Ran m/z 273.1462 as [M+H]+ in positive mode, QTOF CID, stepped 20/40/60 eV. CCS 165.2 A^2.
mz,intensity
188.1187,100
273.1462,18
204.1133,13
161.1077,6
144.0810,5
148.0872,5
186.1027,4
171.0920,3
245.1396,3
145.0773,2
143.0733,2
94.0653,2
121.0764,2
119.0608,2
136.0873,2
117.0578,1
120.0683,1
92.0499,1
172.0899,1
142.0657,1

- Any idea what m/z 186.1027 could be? C11H12N3+
- Which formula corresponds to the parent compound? C13H16N6O
- Structural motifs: alcohol; aniline nitrogen; pyrrolidine; pyrimidine
- What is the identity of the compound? rac-(3R,4R)-1-(6-cyclopropylpyrimidin-4-yl)-4-(1H-1,2,3-triazol-1-yl)pyrrolidin-3-ol
- Candidate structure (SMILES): OC1CN(c2cc(C3CC3)ncn2)CC1n1ccnn1
